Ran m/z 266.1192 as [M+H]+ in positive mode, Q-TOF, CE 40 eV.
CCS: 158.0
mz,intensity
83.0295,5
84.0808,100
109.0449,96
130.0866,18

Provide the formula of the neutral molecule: C14H16FNO3
Main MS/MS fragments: 130.0866 C6H12NO2+; 109.0449 C7H6F+; 84.0808 C5H10N+
The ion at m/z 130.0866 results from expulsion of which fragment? C8H5FO
Annotation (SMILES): O=C(O)C1CCCCN1C(=O)Cc1ccc(F)cc1
